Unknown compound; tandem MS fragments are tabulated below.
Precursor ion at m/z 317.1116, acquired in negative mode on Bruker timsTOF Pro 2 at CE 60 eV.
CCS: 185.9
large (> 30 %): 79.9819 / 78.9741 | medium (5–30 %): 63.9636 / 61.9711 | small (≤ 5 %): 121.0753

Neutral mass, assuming [M-H]-: 317.1116 + 1.0073 = 318.1189 Da.
A 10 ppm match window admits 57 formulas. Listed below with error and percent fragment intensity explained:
C12H22N4O2S2 +1.4 ppm, 100%
C9H23FN4O3S2 -2.2 ppm, 99%
C14H23ClN2O2S +6.3 ppm, 100%
C13H23N2O3PS +6.8 ppm, 100%
Tie-break: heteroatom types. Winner C12H22N4O2S2 (+1.4 ppm, RDBE 4); runner-up C14H23ClN2O2S needs more element kinds.
Fragment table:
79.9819 H2NO2S-, loss of C12H19N3S
78.9741 HNO2S-, loss of C12H20N3S
63.9636 O2S-, loss of C12H21N4S
61.9711 NOS-, loss of C12H21N3OS
In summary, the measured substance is s1nc(C(C)(C)C)nc1N1CCC(CS(N)(=O)=O)CC1, of composition C12H22N4O2S2.
